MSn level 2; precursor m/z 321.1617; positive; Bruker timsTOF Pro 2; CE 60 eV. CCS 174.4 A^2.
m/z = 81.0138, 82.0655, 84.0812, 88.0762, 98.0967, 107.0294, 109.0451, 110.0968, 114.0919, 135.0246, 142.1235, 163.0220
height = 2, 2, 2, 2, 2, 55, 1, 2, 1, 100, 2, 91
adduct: [M+H]+
neutral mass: 320.1536
candidate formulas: C10H21FN8OS (+0.4 ppm), C8H23F2N6O3P (+2.2 ppm), C17H21FN2O3 (+2.5 ppm), C15H26FO4P (-2.7 ppm), C14H26Cl2N4 (+3.0 ppm); 34 CHNOPSFCl formulas within 10 ppm
formula: C17H21FN2O3
fragments: 135.0246 C8H4FO+; 107.0294 C7H4F+
diagnostic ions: 84.0812 = tetrahydropyridinium (piperidine type)
smiles: COCCN1CCC(NC(=O)c2ccc(F)c3occc23)CC1
